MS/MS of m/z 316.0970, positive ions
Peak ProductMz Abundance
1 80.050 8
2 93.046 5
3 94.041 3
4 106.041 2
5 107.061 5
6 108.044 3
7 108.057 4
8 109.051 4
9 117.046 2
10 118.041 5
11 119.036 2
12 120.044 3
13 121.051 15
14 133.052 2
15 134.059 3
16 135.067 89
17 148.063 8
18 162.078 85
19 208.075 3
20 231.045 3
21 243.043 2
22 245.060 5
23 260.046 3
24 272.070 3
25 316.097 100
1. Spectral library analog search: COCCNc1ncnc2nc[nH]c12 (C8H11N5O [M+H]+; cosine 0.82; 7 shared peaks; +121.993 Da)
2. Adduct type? [M+H]+
3. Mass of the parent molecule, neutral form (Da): 315.0887
4. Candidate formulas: C11H15FN5O3P (+0.2 ppm), C18H15F2NS (+1.3 ppm), C15H14ClN5O (+3.3 ppm), C10H14ClF4N5 (+7.4 ppm); 53 CHNOPSFCl formulas within 10 ppm
5. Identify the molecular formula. C15H14ClN5O
6. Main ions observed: 272.070 C13H11ClN5+, 162.078 C7H8N5+, 148.063 C6H6N5+, 121.051 C5H5N4+
7. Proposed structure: Clc1ccc(C2CN(c3ncnc4[nH]ncc34)CCO2)cc1
8. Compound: 2-(4-chlorophenyl)-4-{1H-pyrazolo[3,4-d]pyrimidin-4-yl}morpholine
9. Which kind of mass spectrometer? Bruker timsTOF Pro 2
10. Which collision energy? 40 eV
